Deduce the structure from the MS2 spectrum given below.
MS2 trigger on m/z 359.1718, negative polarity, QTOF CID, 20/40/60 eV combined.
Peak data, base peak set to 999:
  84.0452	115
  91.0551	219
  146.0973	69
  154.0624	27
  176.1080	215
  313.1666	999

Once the [M+HCOO]- adduct is accounted for, M = 359.1718 - 44.9982 = 314.1736 Da.
Accurate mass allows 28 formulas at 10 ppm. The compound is C17H22N4O2 (-2.2 ppm, 9 rings plus double bonds).
Identify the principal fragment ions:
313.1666 C17H21N4O2-, loss of formic acid from the adduct (CH2O2)
176.1080 C11H14NO-, loss of C7H9N3O3
146.0973 C10H12N-, loss of C8H11N3O4
91.0551 C7H7-, loss of C11H16N4O4
84.0452 C4H6NO-, loss of C14H17N3O3
Substructures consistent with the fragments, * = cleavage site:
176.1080 *N1CCOC(Cc2ccccc2)C1
91.0551 *Cc1ccccc1
84.0452 *C1CN(*)CCO1
Formula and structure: C17H22N4O2; O=C(NCCn1ccnc1)N1CCOC(Cc2ccccc2)C1
